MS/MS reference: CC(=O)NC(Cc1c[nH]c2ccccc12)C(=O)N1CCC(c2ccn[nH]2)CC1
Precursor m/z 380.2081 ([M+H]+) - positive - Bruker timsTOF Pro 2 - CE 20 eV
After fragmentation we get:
152.1187 [100]; 201.1025 [11]; 229.0979 [10]; 380.2091 [2]
CCS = 188.7
